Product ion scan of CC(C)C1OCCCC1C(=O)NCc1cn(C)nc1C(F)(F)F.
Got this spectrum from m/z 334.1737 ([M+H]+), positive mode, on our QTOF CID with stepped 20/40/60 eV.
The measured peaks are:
334.1741:27 <C15H23F3N3O2+>; 180.0747:6 <C6H9F3N3+>; 163.0481:100 <C6H6F3N2+>; 155.1073:4 <C9H15O2+>; 127.1122:5 <C8H15O+>; 109.1016:5 <C8H13+>
